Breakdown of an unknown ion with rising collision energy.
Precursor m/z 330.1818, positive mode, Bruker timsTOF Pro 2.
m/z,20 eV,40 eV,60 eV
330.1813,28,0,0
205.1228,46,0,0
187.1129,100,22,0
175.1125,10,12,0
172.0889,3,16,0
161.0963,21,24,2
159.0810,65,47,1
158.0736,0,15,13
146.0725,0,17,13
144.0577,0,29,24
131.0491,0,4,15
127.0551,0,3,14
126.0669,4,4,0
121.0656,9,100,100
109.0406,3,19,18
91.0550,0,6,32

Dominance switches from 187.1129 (C13H15O+) to 121.0656 (C8H9O+) across the collision energy range.
ADDUCT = [M+H]+
FRAGMENTS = 205.1228 C13H17O2+, 187.1129 C13H15O+, 175.1125 C12H15O+, 172.0889 C10H10N3+, 159.0810 C11H11O+, 158.0736 C9H8N3+, 146.0725 C8H8N3+, 144.0577 C8H6N3+
FORMULA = C18H23N3O3
SMILES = COc1ccc(C(NC(=O)c2cn[nH]c2C)C2CCOCC2)cc1
